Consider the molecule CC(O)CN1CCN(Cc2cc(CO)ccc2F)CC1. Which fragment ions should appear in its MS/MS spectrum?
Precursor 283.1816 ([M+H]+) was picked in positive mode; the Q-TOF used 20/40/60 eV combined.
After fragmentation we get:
-----
70.0651 : 4
83.0605 : 2
84.0680 : 6
91.0543 : 12
95.0291 : 4
96.0370 : 3
99.0918 : 24
101.0388 : 2
109.0451 : 14
137.0398 : 2
139.0558 : 56
143.1183 : 5
265.1705 : 2
283.1822 : 100
-----
CCS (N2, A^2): 169.4
